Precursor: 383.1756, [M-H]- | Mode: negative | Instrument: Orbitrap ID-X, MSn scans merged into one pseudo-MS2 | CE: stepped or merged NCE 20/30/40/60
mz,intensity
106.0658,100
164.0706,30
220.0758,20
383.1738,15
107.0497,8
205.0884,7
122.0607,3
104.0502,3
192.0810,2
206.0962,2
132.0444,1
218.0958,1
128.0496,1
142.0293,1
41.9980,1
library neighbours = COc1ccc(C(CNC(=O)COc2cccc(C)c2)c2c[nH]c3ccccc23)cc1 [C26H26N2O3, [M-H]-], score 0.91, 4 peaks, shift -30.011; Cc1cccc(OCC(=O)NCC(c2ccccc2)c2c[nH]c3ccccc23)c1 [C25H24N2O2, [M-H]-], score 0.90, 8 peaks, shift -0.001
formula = C25H24N2O2
fragments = 164.0706 C9H10NO2-, 107.0497 C7H7O-, 106.0658 C7H8N-
groups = amide, benzene ring, indole
smiles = C(Oc1ccc(C)cc1)C(=O)NCC(c1ccccc1)c1c[nH]c2ccccc12
